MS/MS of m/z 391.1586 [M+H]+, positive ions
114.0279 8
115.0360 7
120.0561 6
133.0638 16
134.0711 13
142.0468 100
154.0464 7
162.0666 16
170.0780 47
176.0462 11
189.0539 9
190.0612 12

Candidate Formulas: C12H20F2N10OS (+0.7 ppm), C19H20F2N4O3 (+2.5 ppm), C13H31ClN4O3S2 (-3.3 ppm), C27H19FN2 (-4.9 ppm), C14H23FN6O4S (+7.1 ppm); 126 CHNOPSFCl formulas within 10 ppm
Formula: C19H20F2N4O3
Precursor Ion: C19H21F2N4O3+
Fragments: 170.0780 C9H10F2N+, 162.0666 C8H8N3O+, 142.0468 C7H6F2N+
Groups: ester; aniline nitrogen; benzene ring; pyrazole; pyrimidine; aryl fluoride
Smiles: CCOC(=O)c1c(C)nn2c(=O)cc(CN(CC)c3ccc(F)c(F)c3)[nH]c12
Instrument: Bruker timsTOF Pro 2
Collision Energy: 60 eV
Ccs: 191.1
